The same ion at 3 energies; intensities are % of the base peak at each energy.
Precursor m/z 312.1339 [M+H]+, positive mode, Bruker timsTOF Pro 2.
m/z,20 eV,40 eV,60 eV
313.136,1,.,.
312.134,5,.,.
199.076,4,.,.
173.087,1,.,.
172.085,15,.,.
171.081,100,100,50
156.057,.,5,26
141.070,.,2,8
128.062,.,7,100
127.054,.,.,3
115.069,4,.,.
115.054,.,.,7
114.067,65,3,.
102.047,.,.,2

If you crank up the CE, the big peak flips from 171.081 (C12H11O+) to 128.062 (C10H8+).
Question: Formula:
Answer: C17H17N3O3
Question: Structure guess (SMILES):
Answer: COc1ccc2cccc(CC(=O)NC(C)c3ncon3)c2c1
Question: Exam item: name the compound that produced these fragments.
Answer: 2-(7-methoxynaphthalen-1-yl)-N-[1-(1,2,4-oxadiazol-3-yl)ethyl]acetamide
